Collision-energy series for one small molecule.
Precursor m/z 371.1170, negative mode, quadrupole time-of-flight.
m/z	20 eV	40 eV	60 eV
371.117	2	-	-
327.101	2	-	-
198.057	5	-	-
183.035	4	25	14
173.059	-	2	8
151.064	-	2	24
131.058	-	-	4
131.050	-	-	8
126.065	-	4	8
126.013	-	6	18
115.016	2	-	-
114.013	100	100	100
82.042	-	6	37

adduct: [M-H]-
fragments: 183.035 C6H7N4OS-, 151.064 C6H7N4O-, 126.013 C4H4N3S-, 114.013 C3H4N3S-, 82.042 C3H4N3-
formula: C18H20N4O3S
smiles: Cc1ccc2c(CSc3nnc(C)n3CC(=O)N(C)C)cc(=O)oc2c1
